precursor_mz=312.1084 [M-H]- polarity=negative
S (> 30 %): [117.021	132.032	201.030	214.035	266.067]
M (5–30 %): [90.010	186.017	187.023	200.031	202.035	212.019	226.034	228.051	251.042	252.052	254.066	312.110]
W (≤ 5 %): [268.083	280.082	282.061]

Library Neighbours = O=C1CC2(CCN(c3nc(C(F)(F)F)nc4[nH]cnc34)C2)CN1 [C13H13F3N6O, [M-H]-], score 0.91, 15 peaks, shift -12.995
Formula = C13H14F3N5O
Fragments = 266.067 C11H7F3N5-; 228.051 C8H5F3N5-; 214.035 C7H3F3N5-; 212.019 C7HF3N5-; 117.021 C5HN4-
Groups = pyrrolidine, imidazole, pyrimidine, trifluoromethyl
Smiles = FC(F)(F)c1nc(N2CCC3(CCOC3)C2)c2nc[nH]c2n1
Instrument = Bruker timsTOF Pro 2
Collision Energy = 60 eV
Ccs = 168.4
